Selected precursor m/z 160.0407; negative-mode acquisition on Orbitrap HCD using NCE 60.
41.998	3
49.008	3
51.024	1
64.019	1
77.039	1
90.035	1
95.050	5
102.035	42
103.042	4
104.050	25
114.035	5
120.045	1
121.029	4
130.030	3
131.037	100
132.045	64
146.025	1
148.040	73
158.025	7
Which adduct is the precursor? [M-H]-. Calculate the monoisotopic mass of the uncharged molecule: 161.0477. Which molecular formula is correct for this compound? C9H7NO2. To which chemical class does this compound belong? Indoles and derivatives / Hydroxyindoles. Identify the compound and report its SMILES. O=Cc1c[nH]c2cccc(O)c12. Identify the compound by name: 4-hydroxy-1H-indole-3-carbaldehyde. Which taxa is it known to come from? Arabidopsis thaliana.
